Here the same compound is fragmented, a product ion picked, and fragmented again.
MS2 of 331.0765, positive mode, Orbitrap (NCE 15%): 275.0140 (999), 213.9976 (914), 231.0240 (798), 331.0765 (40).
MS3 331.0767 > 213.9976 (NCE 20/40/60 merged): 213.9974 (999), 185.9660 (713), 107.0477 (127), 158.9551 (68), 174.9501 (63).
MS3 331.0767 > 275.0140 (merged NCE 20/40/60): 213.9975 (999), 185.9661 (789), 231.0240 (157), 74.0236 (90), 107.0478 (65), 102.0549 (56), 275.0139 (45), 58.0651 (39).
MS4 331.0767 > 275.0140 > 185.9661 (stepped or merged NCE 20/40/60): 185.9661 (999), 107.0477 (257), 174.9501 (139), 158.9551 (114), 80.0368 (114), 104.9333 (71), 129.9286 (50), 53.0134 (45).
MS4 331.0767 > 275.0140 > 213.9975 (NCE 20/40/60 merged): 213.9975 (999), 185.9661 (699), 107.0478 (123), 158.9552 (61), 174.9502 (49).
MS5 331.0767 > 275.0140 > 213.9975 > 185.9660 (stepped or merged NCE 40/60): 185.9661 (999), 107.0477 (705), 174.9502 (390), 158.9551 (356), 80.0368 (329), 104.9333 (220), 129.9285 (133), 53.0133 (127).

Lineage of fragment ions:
C12H20BrN4O2+ -(C5H11NO2)-> C7H9BrN3+
C12H20BrN4O2+ -(C4H8)-> C8H12BrN4O2+ -(C3H7NO2)-> C5H5BrN3+
C12H20BrN4O2+ -(C4H8)-> C8H12BrN4O2+ -(CH3NO2)-> C7H9BrN3+ -(C2H4)-> C5H5BrN3+
Q: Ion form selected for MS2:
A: [M+H]+
Q: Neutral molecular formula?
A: C12H19BrN4O2
Q: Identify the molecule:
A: tert-Butyl (3-((5-bromopyrimidin-2-yl)amino)propyl)carbamate
Q: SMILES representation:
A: CC(C)(C)OC(=O)NCCCNc1ncc(Br)cn1
